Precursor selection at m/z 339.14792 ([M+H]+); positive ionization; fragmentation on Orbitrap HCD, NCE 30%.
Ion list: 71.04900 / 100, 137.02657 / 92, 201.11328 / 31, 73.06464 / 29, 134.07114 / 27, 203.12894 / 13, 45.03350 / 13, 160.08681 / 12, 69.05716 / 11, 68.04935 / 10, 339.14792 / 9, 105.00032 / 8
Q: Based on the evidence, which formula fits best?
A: C15H22N4O3S
Q: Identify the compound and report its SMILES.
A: COCCCS(=O)(=O)N1CCN(c2nccc(C)c2C#N)CC1
